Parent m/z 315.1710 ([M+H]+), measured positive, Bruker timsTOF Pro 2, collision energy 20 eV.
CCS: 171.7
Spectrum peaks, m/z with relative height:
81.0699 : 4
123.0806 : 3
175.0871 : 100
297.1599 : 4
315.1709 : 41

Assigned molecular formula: C18H22N2O3. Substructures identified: carboxylic acid; aniline nitrogen; benzene ring. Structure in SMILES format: Cc1ccc(-c2ncco2)cc1NC1CCC(CC(=O)O)CC1.
